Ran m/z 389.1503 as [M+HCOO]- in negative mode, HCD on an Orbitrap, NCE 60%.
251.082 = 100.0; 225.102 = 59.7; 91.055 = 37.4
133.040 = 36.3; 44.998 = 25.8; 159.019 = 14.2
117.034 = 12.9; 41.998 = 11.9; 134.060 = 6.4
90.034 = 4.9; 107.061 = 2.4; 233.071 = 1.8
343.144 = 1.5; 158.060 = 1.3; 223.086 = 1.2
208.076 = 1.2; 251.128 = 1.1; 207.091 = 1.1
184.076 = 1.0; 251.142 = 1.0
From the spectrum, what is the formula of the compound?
C22H20N2O2
What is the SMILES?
Cc1ccccc1C(=O)Nc1cccc(NC(=O)Cc2ccccc2)c1
